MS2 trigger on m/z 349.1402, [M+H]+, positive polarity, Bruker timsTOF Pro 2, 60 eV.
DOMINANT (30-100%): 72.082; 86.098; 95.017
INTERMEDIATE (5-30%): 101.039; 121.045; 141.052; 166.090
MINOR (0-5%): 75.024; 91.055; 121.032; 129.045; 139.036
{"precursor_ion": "C15H23F2N2O3S+", "formula": "C15H22F2N2O3S", "rdbe": "5", "smiles": "c1(CCNC(=O)N(CC)C(C)CS(C)(=O)=O)cccc(F)c1F", "name": "1-[2-(2,3-difluorophenyl)ethyl]-3-ethyl-3-(1-methanesulfonylpropan-2-yl)urea"}
